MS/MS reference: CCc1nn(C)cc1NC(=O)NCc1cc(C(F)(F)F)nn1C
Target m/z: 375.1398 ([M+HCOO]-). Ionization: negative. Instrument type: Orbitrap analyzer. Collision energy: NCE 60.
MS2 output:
    44.9977/100
    64.0062/9
    68.9953/48
    79.0297/60
    109.0641/6
    129.0267/6
    137.0401/6
    149.0326/87
